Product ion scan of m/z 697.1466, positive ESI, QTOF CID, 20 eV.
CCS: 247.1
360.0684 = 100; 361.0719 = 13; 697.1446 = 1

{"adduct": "[2M+Na]+", "formula": "C16H16FNO4S", "rdbe": "9"}
